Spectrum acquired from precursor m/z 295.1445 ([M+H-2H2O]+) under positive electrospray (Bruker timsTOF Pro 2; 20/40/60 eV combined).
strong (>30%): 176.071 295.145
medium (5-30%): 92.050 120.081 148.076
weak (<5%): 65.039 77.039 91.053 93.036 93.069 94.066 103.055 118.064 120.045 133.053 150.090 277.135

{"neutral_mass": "330.1580", "precursor_ion": "C18H19N2O2+", "fragments": "176.071 C10H10NO2+; 150.090 C9H12NO+; 148.076 C9H10NO+; 133.053 C8H7NO+; 120.081 C8H10N+; 120.045 C7H6NO+; 92.050 C6H6N+", "diagnostic_ions": "77.039 = phenyl", "formula": "C18H22N2O4", "rdbe": "9", "groups": "carboxylic acid; amide; lactam; benzene ring", "smiles": "O=C1CC(c2ccccc2)N(C(=O)C2CCC(C(=O)O)C2)CCN1"}
